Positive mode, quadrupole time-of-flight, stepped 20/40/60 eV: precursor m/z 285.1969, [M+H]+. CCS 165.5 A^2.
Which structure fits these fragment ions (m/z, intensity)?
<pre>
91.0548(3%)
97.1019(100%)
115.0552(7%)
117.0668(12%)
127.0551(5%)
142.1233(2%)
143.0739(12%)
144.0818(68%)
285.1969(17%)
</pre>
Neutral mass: 284.1889. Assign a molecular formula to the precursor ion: C18H25N2O+. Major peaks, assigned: 144.0818 C10H10N+, 143.0739 C10H9N+, 127.0551 C10H7+, 115.0552 C9H7+, 97.1019 C7H13+. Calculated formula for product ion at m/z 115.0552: C9H7+. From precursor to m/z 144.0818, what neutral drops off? C8H15NO. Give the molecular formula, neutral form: C18H24N2O. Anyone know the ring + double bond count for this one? 8. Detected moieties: amide; benzene ring; indole. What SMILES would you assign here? CCC1(C(=O)NCCc2c[nH]c3ccccc23)CCCC1.
